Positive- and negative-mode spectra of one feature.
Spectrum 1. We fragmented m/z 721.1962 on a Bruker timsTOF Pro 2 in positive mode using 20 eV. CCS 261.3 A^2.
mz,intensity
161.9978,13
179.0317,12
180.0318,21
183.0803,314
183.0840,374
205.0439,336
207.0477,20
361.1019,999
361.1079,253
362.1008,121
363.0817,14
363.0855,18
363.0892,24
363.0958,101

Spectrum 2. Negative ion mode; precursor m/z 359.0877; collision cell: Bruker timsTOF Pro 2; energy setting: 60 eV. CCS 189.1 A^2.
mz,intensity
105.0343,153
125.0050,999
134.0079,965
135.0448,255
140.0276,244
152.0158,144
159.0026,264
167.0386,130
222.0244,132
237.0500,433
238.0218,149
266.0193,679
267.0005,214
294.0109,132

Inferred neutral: 360.0945 from 721.1962 as [2M+H]+; 360.0950 from 359.0877 as [M-H]-
Composition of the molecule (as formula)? C18H17FN2O3S. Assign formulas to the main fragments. from the [M-H]- precursor, 159.0026 C8H3N2S-; 140.0276 C7H5FO2-; 135.0448 C8H7O2-; 105.0343 C7H5O-. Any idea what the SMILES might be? COc1cc(F)c(C(C)NC(=O)c2ccc3ncsc3c2)cc1OC.
